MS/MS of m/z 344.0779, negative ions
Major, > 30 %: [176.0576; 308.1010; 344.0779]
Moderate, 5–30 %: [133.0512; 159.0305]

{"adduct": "[M+Cl]-", "neutral_mass": "309.1073", "candidate_formulas": "C11H21FN3O2PS (+2.9 ppm), C17H18ClF2N (-3.5 ppm), C12H15N5O5 (+3.8 ppm); 20 CHNOPSFCl formulas within 5 ppm", "formula": "C12H15N5O5", "fragments": "308.1010 C12H14N5O5-, 176.0576 C7H6N5O-, 133.0512 C5H9O4-", "neutral_losses": "ClH (hydrogen chloride) to 308.1010", "class": "Nucleosides, nucleotides, and analogues / Pyrrolopyrimidine nucleosides and nucleotides", "np_class": "Carbohydrates; Nucleosides; Purine nucleos(t)ides", "name": "sangivamycin", "smiles": "NC(=O)c1cn(C2OC(CO)C(O)C2O)c2ncnc(N)c12", "instrument": "Orbitrap ID-X", "collision_energy": "merged NCE 20/30/60"}
